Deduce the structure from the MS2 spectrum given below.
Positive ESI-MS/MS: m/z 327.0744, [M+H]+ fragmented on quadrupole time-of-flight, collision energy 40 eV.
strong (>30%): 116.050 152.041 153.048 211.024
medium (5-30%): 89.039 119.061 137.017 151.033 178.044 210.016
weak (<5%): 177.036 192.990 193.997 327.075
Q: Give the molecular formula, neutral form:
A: C16H14N4S2
Q: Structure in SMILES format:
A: c1(N)nc(SCc2ccc(C#N)cc2)nc2sc(C)c(C)c12
Q: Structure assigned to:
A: 4-[({4-amino-5,6-dimethylthieno[2,3-d]pyrimidin-2-yl}sulfanyl)methyl]benzonitrile
